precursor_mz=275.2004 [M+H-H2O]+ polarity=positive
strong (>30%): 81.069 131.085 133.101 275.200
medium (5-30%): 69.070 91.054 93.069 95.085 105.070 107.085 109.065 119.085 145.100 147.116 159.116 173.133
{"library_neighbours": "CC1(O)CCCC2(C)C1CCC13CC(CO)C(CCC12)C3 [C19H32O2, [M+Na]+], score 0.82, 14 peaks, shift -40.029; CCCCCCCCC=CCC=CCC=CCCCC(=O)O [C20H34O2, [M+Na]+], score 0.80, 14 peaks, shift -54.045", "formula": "C18H28O3", "instrument": "Orbitrap ID-X", "collision_energy": "NCE 30%"}
